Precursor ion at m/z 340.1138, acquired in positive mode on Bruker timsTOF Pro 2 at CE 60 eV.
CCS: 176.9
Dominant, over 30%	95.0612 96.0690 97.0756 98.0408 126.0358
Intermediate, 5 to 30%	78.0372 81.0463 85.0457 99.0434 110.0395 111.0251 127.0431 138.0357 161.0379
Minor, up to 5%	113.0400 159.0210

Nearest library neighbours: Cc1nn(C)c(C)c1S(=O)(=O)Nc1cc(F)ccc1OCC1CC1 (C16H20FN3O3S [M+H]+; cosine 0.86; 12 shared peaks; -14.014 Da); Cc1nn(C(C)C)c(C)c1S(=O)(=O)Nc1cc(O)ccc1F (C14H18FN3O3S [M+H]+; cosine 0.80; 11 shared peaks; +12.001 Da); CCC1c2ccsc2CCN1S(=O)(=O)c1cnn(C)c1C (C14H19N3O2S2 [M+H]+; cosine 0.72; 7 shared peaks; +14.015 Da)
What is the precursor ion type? [M+H]+
From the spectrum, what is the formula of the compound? C15H18FN3O3S
Note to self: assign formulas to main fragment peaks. 161.0379 C5H9N2O2S+, 138.0357 C7H5FNO+, 126.0358 C6H5FNO+, 111.0251 C6H4FO+, 98.0408 C5H5FN+, 97.0756 C5H9N2+, 96.0690 C5H8N2+, 85.0457 C5H6F+
What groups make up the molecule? aniline nitrogen, sulfonamide, benzene ring, pyrazole, aryl fluoride
Name: N-[2-(cyclopropylmethoxy)-5-fluorophenyl]-3,5-dimethyl-1H-pyrazole-4-sulfonamide
Structural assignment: Cc1n[nH]c(C)c1S(=O)(=O)Nc1cc(F)ccc1OCC1CC1
